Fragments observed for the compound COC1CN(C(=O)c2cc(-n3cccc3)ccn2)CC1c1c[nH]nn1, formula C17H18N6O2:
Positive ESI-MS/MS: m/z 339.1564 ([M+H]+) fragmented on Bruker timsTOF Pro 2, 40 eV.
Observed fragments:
tall (above 30% of base peak): 143.061
medium (5-30%): 108.069 116.050 142.053 161.071 222.103 234.103 261.114
short (below 5%): 80.050 92.050 107.061
